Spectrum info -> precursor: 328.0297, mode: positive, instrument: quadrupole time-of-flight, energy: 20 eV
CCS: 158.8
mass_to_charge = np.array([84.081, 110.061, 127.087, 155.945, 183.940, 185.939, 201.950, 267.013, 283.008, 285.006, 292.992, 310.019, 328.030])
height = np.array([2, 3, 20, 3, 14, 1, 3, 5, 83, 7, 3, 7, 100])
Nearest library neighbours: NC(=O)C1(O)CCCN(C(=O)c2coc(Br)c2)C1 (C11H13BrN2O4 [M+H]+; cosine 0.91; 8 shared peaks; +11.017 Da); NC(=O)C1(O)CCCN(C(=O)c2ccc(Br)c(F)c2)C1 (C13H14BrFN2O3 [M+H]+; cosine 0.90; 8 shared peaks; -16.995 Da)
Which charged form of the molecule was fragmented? [M+H]+
Neutral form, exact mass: 327.0219
Formula: C12H14BrN3O3
Formula, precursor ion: C12H15BrN3O3+
Neutral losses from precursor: H2O (water) to 310.019, CH3NO (formamide (or NH3 + CO)) to 283.008
Inferred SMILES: NC(=O)C1(O)CCCN(C(=O)c2ncccc2Br)C1
Assigned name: 1-(3-bromopyridine-2-carbonyl)-3-hydroxypiperidine-3-carboxamide
